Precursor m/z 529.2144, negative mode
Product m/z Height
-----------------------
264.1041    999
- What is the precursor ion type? [2M-H]-
- Predicted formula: C14H16FNO3
- Major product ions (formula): 264.1041 C14H15FNO3-
- Double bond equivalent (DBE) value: 7
- Instrument: Bruker timsTOF Pro 2
- CE: 20 eV
- Collision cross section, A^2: 223.7
